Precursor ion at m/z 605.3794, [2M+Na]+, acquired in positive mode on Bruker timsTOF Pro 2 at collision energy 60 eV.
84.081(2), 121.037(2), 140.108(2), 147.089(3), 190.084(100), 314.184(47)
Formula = C16H25N3O2
Precursor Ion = C32H50N6NaO4+
Smiles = CCC(=O)N1CCCCC1c1nc(C2CCCCC2)no1
